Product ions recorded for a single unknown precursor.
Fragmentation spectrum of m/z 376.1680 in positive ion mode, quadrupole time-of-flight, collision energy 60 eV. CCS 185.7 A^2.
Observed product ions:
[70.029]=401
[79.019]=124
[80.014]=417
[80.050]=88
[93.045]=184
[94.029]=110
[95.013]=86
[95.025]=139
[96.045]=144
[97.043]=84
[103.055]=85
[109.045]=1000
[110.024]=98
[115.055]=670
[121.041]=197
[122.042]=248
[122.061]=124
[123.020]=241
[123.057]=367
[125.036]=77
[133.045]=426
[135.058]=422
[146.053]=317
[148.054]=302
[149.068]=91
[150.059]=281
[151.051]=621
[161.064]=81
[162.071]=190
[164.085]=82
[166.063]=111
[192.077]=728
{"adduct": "[M+H]+", "neutral_mass": "375.1594", "precursor_ion": "C19H23FN3O4+", "fragments": "192.077 C9H10N3O2+; 133.045 C9H6F+; 115.055 C9H7+; 109.045 C7H6F+; 70.029 C3H4NO+", "diagnostic_ions": "109.045 = fluorobenzyl", "formula": "C19H22FN3O4", "rdbe": "10", "smiles": "COCCn1nc(C(=O)N2CCOC(c3cccc(F)c3)C2C)ccc1=O", "name": "rac-6-[(2R,3R)-2-(3-fluorophenyl)-3-methylmorpholine-4-carbonyl]-2-(2-methoxyethyl)-2,3-dihydropyridazin-3-one"}
